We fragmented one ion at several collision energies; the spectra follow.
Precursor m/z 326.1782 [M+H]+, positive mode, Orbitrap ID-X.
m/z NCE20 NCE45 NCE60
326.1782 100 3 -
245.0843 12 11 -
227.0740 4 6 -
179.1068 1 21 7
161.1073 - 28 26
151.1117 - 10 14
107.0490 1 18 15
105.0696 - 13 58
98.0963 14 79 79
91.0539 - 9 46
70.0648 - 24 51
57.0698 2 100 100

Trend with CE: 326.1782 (C17H28NO3S+) dominant early, 57.0698 (C4H9+) dominant late.
Question: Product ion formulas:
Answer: 151.1117 C10H15O+; 107.0490 C7H7O+; 98.0963 C6H12N+; 91.0539 C7H7+; 70.0648 C4H8N+; 57.0698 C4H9+
Question: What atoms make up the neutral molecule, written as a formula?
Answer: C17H27NO3S
Question: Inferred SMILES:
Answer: COc1ccc(S(=O)(=O)N2CCCCCC2)cc1C(C)(C)C
